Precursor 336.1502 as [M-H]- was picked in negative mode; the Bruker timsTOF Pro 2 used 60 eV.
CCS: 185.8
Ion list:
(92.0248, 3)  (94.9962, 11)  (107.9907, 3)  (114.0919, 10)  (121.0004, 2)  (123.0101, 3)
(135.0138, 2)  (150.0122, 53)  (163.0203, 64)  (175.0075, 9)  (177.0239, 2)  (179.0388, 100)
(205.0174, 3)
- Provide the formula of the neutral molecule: C15H23N5O2S
- SMILES: c1ccc(-c2n[nH]c(CNC(=O)N(CC(C)(C)O)C(C)C)n2)s1
